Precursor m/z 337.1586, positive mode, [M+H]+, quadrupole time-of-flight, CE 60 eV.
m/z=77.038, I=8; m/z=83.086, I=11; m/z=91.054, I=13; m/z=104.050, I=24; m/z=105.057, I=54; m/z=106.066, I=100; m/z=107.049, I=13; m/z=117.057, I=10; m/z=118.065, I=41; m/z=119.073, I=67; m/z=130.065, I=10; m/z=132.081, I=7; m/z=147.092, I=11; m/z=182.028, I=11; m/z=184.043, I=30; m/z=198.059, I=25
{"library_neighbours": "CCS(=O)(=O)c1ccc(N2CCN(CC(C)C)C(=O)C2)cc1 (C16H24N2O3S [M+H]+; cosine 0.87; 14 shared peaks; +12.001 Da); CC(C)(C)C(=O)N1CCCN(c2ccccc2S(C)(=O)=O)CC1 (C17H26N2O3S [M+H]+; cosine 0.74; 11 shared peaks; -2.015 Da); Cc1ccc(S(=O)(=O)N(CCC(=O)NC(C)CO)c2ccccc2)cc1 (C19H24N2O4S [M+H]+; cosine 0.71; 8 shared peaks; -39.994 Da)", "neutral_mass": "336.1508", "formula": "C17H24N2O3S", "precursor_ion": "C17H25N2O3S+", "fragments": "184.043 C8H10NO2S+; 119.073 C8H9N+; 118.065 C8H8N+; 106.066 C7H8N+; 105.057 C7H7N+", "groups": "lactam; sulfone; aniline nitrogen; benzene ring; piperazine", "smiles": "CS(=O)(=O)c1ccc(N2CCN(CC3CCCC3)C(=O)C2)cc1"}
